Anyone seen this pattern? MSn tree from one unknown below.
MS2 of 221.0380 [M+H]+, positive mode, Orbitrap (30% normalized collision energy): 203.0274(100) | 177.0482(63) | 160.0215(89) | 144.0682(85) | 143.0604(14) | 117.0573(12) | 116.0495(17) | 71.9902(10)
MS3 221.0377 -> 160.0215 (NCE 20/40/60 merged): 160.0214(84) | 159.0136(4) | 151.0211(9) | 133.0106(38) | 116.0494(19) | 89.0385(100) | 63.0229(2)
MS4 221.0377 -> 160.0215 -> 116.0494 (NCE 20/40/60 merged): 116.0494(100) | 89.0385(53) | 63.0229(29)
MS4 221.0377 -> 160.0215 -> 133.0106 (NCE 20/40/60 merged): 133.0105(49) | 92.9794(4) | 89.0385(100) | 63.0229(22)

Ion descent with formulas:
C10H9N2O2S+ -(CH3NO2)-> C9H6NS+ -(CS)-> C8H6N+
C10H9N2O2S+ -(CH3NO2)-> C9H6NS+ -(CHN)-> C8H5S+
Q: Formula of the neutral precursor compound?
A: C10H8N2O2S
Q: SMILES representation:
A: Nc1c(-c2ccccc2)nsc1C(=O)O
